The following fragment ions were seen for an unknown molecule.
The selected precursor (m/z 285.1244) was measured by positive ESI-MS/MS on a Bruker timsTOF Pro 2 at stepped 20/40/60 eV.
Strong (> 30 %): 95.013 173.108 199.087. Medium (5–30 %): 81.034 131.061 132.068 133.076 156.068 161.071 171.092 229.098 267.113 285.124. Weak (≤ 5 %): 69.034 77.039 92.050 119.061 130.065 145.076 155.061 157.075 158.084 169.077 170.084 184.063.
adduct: [M+H]+
formula: C16H16N2O3
smiles: c1coc(C(=O)N2CC(C)C(=O)N(C)c3ccccc32)c1
